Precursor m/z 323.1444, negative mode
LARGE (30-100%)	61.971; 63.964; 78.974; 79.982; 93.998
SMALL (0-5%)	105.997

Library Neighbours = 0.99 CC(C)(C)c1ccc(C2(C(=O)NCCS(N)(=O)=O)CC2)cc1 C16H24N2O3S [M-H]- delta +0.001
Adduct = [M-H]-
Neutral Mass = 324.1508
Formula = C16H24N2O3S
Fragments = 93.998 CH4NO2S-; 79.982 H2NO2S-; 78.974 HNO2S-; 63.964 O2S-; 61.971 NOS-
Rdbe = 6
Name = 1-[4-(propan-2-yl)phenyl]-N-(2-sulfamoylethyl)cyclobutane-1-carboxamide
Smiles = c1cc(C(C)C)ccc1C1(C(=O)NCCS(N)(=O)=O)CCC1
Instrument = Bruker timsTOF Pro 2
Collision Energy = 60 eV
Ccs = 185.2
